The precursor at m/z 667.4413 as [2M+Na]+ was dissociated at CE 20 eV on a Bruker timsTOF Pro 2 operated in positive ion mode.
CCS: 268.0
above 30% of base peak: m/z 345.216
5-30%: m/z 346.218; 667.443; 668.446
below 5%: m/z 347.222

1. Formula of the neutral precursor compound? C18H30N2O3
2. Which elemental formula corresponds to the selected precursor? C36H60N4NaO6+
